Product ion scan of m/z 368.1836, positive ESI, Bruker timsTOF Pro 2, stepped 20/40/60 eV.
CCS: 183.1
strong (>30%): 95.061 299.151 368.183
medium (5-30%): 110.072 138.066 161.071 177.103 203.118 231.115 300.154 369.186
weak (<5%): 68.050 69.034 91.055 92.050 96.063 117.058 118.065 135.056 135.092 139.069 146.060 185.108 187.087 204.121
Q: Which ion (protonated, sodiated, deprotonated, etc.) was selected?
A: [M+H]+
Q: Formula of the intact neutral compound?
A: C18H21N7O2
Q: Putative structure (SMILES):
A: n1(CCCC(=O)Nc2cccc(NC(=O)C(C)n3cccn3)c2)cncn1
